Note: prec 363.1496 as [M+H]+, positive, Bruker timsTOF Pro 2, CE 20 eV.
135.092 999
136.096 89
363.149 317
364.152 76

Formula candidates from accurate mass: C17H22N4O3S (+2.9 ppm), C16H25Cl2FN4 (-4.7 ppm), C14H20F2N4O5 (+5.9 ppm), C10H19FN10O2S (+7.2 ppm), C22H22N2OS (-8.2 ppm); 93 CHNOPSFCl formulas within 10 ppm
Assigned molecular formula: C17H22N4O3S
Connectivity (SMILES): CNC(=O)c1ccc(S(=O)(=O)N(C)Cc2cn3c(n2)CCCC3)cc1
